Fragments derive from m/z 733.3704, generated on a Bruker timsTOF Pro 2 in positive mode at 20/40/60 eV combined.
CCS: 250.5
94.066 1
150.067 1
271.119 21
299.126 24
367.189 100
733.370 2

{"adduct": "[2M+H]+", "neutral_mass": "366.1804", "formula": "C19H22N6O2", "groups": "pyridine", "smiles": "Cn1ccc(-c2noc(C3CCc4nnn(C5CCCC5)c4C3)n2)cc1=O"}
